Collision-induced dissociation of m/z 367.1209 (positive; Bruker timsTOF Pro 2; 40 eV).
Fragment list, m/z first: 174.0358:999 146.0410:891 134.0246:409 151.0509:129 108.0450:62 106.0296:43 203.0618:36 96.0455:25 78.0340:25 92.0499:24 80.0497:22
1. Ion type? [M+H]+
2. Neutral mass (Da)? 366.1128
3. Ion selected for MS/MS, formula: C19H16FN4O3+
4. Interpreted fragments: 203.0618 C11H8FN2O+, 174.0358 C10H5FNO+, 146.0410 C9H5FN+
5. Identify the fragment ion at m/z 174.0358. C10H5FNO+
6. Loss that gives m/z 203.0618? C8H8N2O2
7. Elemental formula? C19H15FN4O3
8. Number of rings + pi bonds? 14
9. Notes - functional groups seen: amide, benzene ring, pyridine, pyrrolidine, aryl fluoride
10. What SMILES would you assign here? NC(=O)c1ncoc1C1C2CC1N(C(=O)c1cnc3ccc(F)cc3c1)C2
